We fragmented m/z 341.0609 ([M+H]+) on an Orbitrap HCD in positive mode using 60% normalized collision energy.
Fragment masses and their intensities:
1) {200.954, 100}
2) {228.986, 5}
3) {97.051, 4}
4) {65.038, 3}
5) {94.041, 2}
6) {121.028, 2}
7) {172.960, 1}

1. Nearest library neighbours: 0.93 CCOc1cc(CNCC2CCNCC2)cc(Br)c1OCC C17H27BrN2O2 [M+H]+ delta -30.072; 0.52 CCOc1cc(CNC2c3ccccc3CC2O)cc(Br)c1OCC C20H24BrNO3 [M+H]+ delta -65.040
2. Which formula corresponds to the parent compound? C13H17BrN4O2
3. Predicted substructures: benzene ring; aryl bromide
4. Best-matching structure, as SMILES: CCOc1cc(CNc2ncn[nH]2)cc(Br)c1OCC
